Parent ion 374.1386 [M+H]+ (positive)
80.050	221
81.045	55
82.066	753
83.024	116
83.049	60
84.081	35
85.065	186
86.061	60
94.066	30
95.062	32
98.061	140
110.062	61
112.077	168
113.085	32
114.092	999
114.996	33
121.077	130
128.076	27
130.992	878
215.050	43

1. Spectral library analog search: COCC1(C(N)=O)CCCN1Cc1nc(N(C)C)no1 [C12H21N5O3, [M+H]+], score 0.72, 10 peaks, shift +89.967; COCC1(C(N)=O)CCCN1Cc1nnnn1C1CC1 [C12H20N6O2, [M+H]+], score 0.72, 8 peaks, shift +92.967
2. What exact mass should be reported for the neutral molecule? 373.1308
3. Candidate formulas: C15H23N3O6S (+1.5 ppm), C20H20FNO5 (-3.3 ppm), C12H20F4N5O2P (+6.0 ppm), C14H26F2NO4PS (+6.7 ppm), C19H15N7O2 (+7.0 ppm); 94 CHNOPSFCl formulas within 10 ppm
4. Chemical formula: C15H23N3O6S
5. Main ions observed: 130.992 C3H3N2O2S+, 121.077 C7H9N2+, 114.092 C6H12NO+, 112.077 C6H10NO+, 98.061 C5H8NO+, 85.065 C5H9O+, 82.066 C5H8N+, 80.050 C5H6N+
6. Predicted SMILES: COCC1(C(=O)O)CCCN1S(=O)(=O)c1cnn(C2CCOCC2)c1
7. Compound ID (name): 2-(methoxymethyl)-1-{[1-(oxan-4-yl)-1H-pyrazol-4-yl]sulfonyl}pyrrolidine-2-carboxylic acid
8. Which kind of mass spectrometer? Bruker timsTOF Pro 2
9. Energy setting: 60 eV
10. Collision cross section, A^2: 184.1
